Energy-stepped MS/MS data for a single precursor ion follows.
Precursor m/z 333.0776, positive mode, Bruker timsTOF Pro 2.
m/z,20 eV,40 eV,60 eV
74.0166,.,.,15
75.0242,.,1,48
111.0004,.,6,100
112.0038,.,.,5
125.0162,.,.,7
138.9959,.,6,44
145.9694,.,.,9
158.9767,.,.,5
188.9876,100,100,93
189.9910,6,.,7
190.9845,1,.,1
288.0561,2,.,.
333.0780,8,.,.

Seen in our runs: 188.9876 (C8H7Cl2O+) tops the low-energy scan, 111.0004 (C6H4Cl+) tops the high-energy scan.
{"adduct": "[M+H]+", "fragments": "188.9876 C8H7Cl2O+; 138.9959 C7H4ClO+; 111.0004 C6H4Cl+; 75.0242 C6H3+; 74.0166 C6H2+", "formula": "C14H18Cl2N2O3", "smiles": "N1(Cc2cc(Cl)c(OC)cc2Cl)CCOC(C)C1C(N)=O"}
